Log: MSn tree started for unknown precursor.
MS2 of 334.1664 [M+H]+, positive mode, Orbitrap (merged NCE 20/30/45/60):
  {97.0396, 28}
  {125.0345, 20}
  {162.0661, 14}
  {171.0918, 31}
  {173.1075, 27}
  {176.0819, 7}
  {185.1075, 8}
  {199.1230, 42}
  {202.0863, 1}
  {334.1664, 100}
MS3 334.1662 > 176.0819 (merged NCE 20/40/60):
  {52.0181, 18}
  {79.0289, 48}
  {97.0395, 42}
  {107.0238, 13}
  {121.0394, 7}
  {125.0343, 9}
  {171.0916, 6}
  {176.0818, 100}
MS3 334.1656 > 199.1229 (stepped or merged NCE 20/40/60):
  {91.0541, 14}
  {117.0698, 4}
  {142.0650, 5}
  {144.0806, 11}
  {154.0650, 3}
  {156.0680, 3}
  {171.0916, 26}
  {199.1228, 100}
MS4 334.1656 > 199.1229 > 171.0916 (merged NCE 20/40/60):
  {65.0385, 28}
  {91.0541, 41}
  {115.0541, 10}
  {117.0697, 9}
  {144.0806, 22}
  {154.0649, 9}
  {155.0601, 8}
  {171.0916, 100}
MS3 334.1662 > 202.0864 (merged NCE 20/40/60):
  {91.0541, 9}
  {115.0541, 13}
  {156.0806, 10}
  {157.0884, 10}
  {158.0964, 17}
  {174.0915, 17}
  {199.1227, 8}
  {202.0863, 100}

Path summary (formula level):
C19H20N5O+ -(C10H10N2)-> C9H10N3O+
C19H20N5O+ -(C6H5N3O)-> C13H15N2+ -(C2H4)-> C11H11N2+
Formula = C19H19N5O
Smiles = Cc1ccc(-c2cc3n(n2)CCCN(C(=O)c2cnccn2)C3)cc1
Name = 2-[2-(4-METHYLPHENYL)-4H,5H,6H,7H,8H-PYRAZOLO[1,5-A][1,4]DIAZEPINE-5-CARBONYL]PYRAZINE
